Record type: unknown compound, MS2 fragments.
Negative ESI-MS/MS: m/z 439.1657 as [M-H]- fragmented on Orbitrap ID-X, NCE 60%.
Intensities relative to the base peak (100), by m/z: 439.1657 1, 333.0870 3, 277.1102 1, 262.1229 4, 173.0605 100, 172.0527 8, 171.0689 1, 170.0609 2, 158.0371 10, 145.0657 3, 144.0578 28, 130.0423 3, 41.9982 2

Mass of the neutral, [M-H]- basis: 439.1657 + 1.0073 = 440.1730 Da
How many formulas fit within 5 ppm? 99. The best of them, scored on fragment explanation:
C22H25ClN6O2 +0.5 ppm, 100%
C17H22F2N8O4 -0.5 ppm, 100%
C21H25N6O3P +0.9 ppm, 100%
C27H24N2O4 -1.4 ppm, 100%
Equal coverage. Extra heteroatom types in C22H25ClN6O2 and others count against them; C27H24N2O4 stands (-1.4 ppm, RDBE 17).
Peak-by-peak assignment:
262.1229 C18H16NO-, loss of C9H7NO3
173.0605 C11H9O2-, loss of C16H14N2O2
172.0527 C11H8O2-, loss of C16H15N2O2
158.0371 C10H6O2-, loss of C17H17N2O2
144.0578 C10H8O-, loss of C17H15N2O3
Assigned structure c1ccccc1CN1C(=O)C(=Cc2c(C)cc(O)cc2C)C(=O)N(Cc2ccccc2)C1=O; molecular formula C27H24N2O4.
